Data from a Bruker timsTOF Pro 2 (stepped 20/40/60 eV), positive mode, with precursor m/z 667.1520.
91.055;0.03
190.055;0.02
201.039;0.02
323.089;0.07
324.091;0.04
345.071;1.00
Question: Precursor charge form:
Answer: [2M+Na]+
Question: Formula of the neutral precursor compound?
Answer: C15H18N2O2S2
Question: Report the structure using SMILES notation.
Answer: O=S(=O)(Cc1ccccc1)N1CCCCC1c1nccs1
